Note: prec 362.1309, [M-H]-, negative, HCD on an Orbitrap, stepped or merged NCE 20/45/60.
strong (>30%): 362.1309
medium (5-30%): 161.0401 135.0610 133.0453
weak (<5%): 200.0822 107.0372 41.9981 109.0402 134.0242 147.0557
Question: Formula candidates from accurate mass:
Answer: C21H18FN3O2 (-0.4 ppm), C10H23F2N5O5S (-1.7 ppm), C9H21F3N7O3P (-3.8 ppm); 43 CHNOPSFCl formulas within 5 ppm
Question: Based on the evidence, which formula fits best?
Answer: C21H18FN3O2
Question: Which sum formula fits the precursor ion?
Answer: C21H17FN3O2-
Question: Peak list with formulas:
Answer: 200.0822 C11H10N3O-; 135.0610 C9H8F-; 133.0453 C9H6F-
Question: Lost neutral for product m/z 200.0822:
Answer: C10H7FO
Question: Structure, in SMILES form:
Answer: Cc1ccnc(Oc2ccc(NC(=O)C3CC3c3ccc(F)cc3)cc2)n1
